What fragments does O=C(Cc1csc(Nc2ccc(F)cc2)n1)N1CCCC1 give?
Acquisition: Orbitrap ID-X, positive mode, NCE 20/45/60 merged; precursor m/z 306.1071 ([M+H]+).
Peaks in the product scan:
strong (>30%): 72.081 207.039 306.107
medium (5-30%): 55.054 98.060 235.034
weak (<5%): 163.066 167.007 174.059
